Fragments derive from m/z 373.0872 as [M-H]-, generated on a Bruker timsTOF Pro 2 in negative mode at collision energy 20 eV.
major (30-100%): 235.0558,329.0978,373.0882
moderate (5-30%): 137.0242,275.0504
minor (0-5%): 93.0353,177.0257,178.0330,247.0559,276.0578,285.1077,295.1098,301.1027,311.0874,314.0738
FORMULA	C18H18N2O5S
SMILES	Cc1oc(CN(C)C(=O)c2ccc3c(c2)NC(=O)C(C)S3)cc1C(=O)O
